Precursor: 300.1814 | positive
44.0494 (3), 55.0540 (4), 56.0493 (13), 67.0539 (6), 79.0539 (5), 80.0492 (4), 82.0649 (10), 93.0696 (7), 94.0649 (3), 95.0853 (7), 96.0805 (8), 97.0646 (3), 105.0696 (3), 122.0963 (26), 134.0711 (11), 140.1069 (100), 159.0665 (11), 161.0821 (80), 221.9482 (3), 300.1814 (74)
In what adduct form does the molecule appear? [M+H]+. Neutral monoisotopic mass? 299.1746. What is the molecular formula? C16H21N5O. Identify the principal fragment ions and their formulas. 161.0821 C8H9N4+; 159.0665 C8H7N4+; 140.1069 C8H14NO+; 122.0963 C8H12N+; 56.0493 C3H6N+. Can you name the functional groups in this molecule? amide, secondary amine, benzene ring, piperidine. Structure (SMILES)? O=C(CCC1CCNCC1)Nc1ccc(-c2ncn[nH]2)cc1. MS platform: Orbitrap ID-X. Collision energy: NCE 20/30/60 merged.
